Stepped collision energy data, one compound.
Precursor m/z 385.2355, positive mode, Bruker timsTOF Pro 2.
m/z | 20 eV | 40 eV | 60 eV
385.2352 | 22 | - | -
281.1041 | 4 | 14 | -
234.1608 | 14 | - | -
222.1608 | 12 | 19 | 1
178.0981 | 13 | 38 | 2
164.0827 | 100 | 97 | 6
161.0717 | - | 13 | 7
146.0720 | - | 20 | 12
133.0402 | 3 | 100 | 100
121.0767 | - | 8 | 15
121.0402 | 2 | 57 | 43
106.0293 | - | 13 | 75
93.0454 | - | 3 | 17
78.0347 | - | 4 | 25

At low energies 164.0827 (C8H10N3O+) dominates the spectrum; 133.0402 (C7H5N2O+) does so at high energies.
In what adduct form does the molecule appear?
[M+H]+
For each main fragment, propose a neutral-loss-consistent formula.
281.1041 C15H13N4O2+; 234.1608 C13H20N3O+; 222.1608 C12H20N3O+; 178.0981 C9H12N3O+; 164.0827 C8H10N3O+; 161.0717 C9H9N2O+; 146.0720 C8H8N3+; 133.0402 C7H5N2O+
Assigned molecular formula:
C20H28N6O2
Translate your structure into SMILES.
c1cnc(NCC2CC(=O)N(C(C)(C)C)C2c2cnn(C)c2)c(C(=O)NC)c1
